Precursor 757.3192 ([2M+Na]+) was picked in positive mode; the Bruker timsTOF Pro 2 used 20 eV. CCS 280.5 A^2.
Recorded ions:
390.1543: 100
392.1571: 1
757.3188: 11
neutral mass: 367.1644
formula: C19H21N5O3
